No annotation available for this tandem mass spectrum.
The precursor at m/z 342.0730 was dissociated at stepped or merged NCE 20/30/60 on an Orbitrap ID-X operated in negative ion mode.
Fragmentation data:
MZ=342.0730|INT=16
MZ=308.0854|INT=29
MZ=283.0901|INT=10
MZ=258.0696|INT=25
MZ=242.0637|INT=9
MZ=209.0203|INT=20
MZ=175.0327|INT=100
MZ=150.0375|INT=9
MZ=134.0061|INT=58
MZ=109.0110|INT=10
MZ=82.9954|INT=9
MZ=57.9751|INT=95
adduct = [M-H]-
formula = C17H17N3OS2
groups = amide; benzene ring; thiophene
smiles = CC1=C(C(=O)Nc2ccccc2C)C(c2cccs2)NC(=S)N1
